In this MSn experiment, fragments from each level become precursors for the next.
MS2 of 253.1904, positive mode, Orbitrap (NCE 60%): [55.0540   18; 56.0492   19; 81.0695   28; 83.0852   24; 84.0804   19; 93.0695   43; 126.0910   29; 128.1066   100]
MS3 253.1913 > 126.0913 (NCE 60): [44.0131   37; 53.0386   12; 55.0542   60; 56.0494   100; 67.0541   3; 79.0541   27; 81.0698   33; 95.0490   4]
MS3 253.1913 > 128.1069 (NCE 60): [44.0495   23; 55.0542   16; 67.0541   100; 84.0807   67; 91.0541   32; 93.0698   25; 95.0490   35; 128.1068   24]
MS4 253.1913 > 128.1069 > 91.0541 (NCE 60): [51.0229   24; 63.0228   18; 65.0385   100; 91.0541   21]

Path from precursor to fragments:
C14H25N2O2+ -(C7H13NO)-> C7H12NO+
C14H25N2O2+ -(C7H11NO)-> C7H14NO+ -(H7NO)-> C7H7+
Adduct	[M+H]+
Formula	C14H24N2O2
Smiles	OC1CC2CCC(C1)N2C(=O)C1CCCC(N)C1
